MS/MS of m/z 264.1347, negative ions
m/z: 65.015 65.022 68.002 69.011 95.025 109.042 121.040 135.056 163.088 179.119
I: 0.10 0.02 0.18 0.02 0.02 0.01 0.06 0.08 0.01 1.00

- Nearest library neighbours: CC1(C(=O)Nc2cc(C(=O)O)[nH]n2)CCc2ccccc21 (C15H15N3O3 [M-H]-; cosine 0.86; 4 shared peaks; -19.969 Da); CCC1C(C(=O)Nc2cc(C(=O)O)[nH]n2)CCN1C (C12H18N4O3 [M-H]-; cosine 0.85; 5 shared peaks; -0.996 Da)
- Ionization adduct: [M-H]-
- Theoretical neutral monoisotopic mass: 265.1426
- What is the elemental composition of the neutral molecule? C13H19N3O3
- Annotated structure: CC1(C(=O)Nc2cc(C(=O)O)[nH]n2)CCCCCC1
- MS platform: Bruker timsTOF Pro 2
- CE: 60 eV
- Collision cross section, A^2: 163.3
